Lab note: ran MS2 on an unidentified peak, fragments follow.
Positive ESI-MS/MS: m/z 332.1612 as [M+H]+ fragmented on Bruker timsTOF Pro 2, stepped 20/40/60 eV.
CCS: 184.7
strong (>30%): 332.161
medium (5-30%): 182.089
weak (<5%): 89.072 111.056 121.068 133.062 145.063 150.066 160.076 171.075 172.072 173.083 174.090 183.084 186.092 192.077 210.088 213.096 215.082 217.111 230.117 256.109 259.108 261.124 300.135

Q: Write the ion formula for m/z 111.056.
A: C5H7N2O+
Q: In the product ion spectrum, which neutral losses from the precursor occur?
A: CH4O (methanol) to 300.135
Q: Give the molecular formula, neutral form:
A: C17H21N3O4
Q: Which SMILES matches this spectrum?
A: COCc1nc(O)cc(N2CCOC(c3cccc(OC)c3)C2)n1
Q: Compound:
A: 2-(methoxymethyl)-6-[2-(3-methoxyphenyl)morpholin-4-yl]pyrimidin-4-ol
